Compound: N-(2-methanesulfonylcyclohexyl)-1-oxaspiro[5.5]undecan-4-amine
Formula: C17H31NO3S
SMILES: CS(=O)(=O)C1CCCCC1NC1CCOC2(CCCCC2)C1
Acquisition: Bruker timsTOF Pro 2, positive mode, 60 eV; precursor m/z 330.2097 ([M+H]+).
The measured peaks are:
81.070 (100, C6H9+), 79.055 (30, C6H7+), 99.081 (13, C6H11O+), 124.112 (12, C8H14N+), 77.039 (11, C6H5+), 136.112 (10, C9H14N+), 137.119 (6, C9H15N+), 216.105 (6, C10H18NO2S+)
